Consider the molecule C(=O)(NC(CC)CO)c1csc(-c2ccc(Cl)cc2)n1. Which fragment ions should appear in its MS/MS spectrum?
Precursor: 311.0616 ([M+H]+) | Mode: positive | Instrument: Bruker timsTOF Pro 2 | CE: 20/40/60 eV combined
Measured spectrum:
150.0110 25
159.0140 8
193.9829 36
220.9943 26
221.9787 100
239.9884 10
293.0518 31
311.0619 19
CCS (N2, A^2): 172.3
